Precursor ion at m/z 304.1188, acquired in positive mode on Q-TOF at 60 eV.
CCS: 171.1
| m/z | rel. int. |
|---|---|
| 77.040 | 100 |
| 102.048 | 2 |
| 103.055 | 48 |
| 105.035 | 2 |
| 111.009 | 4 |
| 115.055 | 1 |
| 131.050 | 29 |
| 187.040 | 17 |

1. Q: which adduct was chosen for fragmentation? [M+H]+
2. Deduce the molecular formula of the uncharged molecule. C16H17NO5
3. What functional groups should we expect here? amide; alcohol; benzene ring; pyrrolidine; furan
4. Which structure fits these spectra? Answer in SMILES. O=C(c1ccc(Oc2ccccc2)o1)N1CC(O)CC1CO
5. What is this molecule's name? (3S,5S)-5-(hydroxymethyl)-1-(5-phenoxyfuran-2-carbonyl)pyrrolidin-3-ol
